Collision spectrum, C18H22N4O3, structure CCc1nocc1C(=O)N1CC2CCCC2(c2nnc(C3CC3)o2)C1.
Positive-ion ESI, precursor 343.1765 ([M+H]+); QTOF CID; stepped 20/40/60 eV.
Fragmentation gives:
343.1768; 100 (C18H23N4O3+) | 246.1245; 11 (C13H16N3O2+) | 220.1453; 35 (C12H18N3O+) | 218.1298; 17 (C12H16N3O+) | 191.1183; 5 (C11H15N2O+) | 177.1031; 7 (C10H13N2O+) | 126.0558; 14 (C6H8NO2+) | 124.0397; 11 (C6H6NO2+) | 110.0966; 3 (C7H12N+) | 108.0810; 4 (C7H10N+) | 96.0084; 15 (C4H2NO2+) | 68.0131; 4 (C3H2NO+)
Ion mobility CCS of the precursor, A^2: 181.9
